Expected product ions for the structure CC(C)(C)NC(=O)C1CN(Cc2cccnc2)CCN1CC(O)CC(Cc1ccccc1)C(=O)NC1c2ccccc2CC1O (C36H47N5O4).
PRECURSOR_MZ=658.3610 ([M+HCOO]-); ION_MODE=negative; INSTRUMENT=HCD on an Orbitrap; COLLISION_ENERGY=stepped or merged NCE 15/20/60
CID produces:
612.353=100 / 594.343=4 / 463.270=9 / 275.186=36 / 219.124=3 / 167.118=5
162.092=5 / 155.118=8 / 148.076=5 / 143.118=3 / 130.066=13 / 119.061=11
92.050=19 / 68.038=2
